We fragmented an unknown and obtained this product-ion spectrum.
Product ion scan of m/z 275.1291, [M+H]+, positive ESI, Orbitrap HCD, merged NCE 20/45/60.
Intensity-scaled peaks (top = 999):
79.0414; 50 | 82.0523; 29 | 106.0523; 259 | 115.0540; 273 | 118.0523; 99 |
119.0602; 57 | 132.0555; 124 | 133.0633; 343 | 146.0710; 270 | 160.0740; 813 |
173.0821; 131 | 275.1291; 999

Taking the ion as [M+H]+, the neutral mass is 275.1291 - 1.0073 = 274.1218 Da.
Even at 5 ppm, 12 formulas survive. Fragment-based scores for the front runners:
C17H14N4 -0.1 ppm, 100%
C9H15F5N4 +0.5 ppm, 36%
C7H12F2N10 +1.4 ppm, 100%
C14H15FN4O -4.3 ppm, 100%
Coverage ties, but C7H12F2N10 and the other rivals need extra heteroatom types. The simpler C17H14N4 is right (-0.1 ppm; RDBE 13).
Which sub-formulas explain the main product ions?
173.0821 C9H9N4+, loss of C8H6
160.0740 C8H8N4+, loss of C9H7
146.0710 C8H8N3+, loss of C9H7N
115.0540 C9H7+, loss of C8H8N4
These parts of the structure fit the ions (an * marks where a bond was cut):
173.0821 *CNc1ccc(-n2cncn2)cc1
160.0740 *Nc1ccc(-n2cncn2)cc1
146.0710 *c1ccc(-n2cncn2)cc1
115.0540 *CC#Cc1ccccc1
What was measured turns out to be C(#Cc1ccccc1)CNc1ccc(-n2cncn2)cc1, i.e. C17H14N4.
